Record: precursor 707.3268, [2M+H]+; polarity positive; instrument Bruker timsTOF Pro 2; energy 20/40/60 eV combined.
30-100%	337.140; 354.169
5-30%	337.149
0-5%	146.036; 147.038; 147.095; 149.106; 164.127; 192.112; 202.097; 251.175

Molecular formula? C17H19N7O2. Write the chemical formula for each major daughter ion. 337.140 C17H17N6O2+, 149.106 C9H13N2+, 146.036 C7H4N3O+. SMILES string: Cn1cc(C2CCCCN2C(=O)c2ccnc3c(C(N)=O)cnn23)cn1.
